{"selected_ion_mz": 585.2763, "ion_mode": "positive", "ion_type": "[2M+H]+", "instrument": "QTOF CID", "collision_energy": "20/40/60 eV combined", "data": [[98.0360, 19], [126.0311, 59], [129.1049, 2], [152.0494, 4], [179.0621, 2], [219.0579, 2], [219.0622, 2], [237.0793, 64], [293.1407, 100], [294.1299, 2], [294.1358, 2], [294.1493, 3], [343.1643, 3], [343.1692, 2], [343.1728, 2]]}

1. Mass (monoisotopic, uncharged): 292.1336
2. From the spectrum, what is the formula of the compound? C14H17FN4O2
3. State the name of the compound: 2-(1-tert-butyl-5-oxo-4,5-dihydro-1H-1,2,4-triazol-4-yl)-N-(2-fluorophenyl)acetamide
4. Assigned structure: CC(C)(C)n1ncn(CC(=O)Nc2ccccc2F)c1=O
